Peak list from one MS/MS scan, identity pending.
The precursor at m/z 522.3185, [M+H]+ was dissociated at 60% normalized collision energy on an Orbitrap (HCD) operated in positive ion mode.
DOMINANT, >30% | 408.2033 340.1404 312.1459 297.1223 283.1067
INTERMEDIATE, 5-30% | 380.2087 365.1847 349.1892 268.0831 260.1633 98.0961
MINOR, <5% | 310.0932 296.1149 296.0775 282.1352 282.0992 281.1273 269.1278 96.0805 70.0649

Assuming [M+H]+, subtracting the adduct gives 522.3185 - 1.0073 = 521.3112 Da for the neutral.
Candidates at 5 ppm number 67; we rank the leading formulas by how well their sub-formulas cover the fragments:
C28H39N7O3 -0.4 ppm, 100%
C28H47N3O2S2 +0.5 ppm, 98%
C23H48ClN7S2 +2.1 ppm, 96%
We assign C28H39N7O3, which fits the MS/MS peaks best (-0.4 ppm; RDBE = 13).
Fragments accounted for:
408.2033 C22H26N5O3+, loss of C6H14N2
380.2087 C21H26N5O2+, loss of C7H14N2O
340.1404 C17H18N5O3+, loss of C11H22N2
312.1459 C16H18N5O2+, loss of C12H22N2O
296.1149 C15H14N5O2+, loss of C13H26N2O
282.1352 C15H16N5O+, loss of C13H24N2O2
268.0831 C13H10N5O2+, loss of C15H30N2O
98.0961 C6H12N+, loss of C22H28N6O3
70.0649 C4H8N+, loss of C24H32N6O3
Which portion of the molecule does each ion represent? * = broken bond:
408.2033 *C(=O)c1ccc(Nc2ncc3c(n2)N(C2CCCC2)C(CC)C(=O)N3C)c(OC)c1
380.2087 *c1ccc(Nc2ncc3c(n2)N(C2CCCC2)C(CC)C(=O)N3C)c(OC)c1
340.1404 *C(=O)c1ccc(Nc2ncc3c(n2)N(*)C(CC)C(=O)N3C)c(OC)c1
312.1459 *c1ccc(Nc2ncc3c(n2)N(*)C(CC)C(=O)N3C)c(OC)c1
All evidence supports C28H39N7O3 with the connectivity CCC1C(=O)N(C)c2cnc(Nc3ccc(C(=O)NC4CCN(C)CC4)cc3OC)nc2N1C1CCCC1.
A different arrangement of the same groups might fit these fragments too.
